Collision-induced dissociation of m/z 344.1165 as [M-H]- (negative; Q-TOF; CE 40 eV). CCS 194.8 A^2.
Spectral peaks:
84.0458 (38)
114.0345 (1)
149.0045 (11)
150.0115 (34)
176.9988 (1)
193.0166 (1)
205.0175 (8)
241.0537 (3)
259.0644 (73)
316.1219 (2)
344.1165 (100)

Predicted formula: C18H20ClN3O2. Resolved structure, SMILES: O=C(c1cc2ccc(Cl)cc2[nH]1)N1CCC(N2CCCC2=O)CC1.
